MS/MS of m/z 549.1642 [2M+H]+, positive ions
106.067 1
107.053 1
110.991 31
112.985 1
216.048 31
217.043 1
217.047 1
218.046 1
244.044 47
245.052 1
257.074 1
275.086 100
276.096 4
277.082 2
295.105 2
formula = C14H14N2O2S
fragments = 244.044 C13H10NO2S+, 216.048 C12H10NOS+, 110.991 C5H3OS+
smiles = CNC(=O)Cc1ccc(NC(=O)c2cccs2)cc1
instrument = Bruker timsTOF Pro 2
collision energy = stepped 20/40/60 eV
ccs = 221.8
